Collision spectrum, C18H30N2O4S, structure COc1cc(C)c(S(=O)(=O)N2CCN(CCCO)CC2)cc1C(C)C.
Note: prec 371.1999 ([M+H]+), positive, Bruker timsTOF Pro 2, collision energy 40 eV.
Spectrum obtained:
Strong (30-100%):
99.092, 163.113
Medium (5-30%):
88.077, 102.092, 105.070, 113.108, 131.086, 133.102, 143.119, 148.089, 179.107, 371.202
Weak (0-5%):
91.055, 100.076, 101.084, 114.092, 121.065, 135.081, 227.075
CCS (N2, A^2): 192.9
